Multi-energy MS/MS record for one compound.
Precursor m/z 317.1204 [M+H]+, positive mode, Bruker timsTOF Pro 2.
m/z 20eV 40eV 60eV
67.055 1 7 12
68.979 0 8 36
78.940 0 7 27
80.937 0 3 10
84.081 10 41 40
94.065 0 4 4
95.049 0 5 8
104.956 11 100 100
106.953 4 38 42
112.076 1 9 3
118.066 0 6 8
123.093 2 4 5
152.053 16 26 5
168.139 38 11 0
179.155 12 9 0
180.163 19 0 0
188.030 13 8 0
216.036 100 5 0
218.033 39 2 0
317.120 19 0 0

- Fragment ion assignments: 216.036 C8H11ClN3S+; 180.163 C11H20N2+; 179.155 C11H19N2+; 168.139 C10H18NO+; 84.081 C5H10N+; 67.055 C5H7+
- What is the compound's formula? C13H21ClN4OS
- Candidate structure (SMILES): CC(C)CNC(=O)C1(NCc2nnsc2Cl)CCCC1
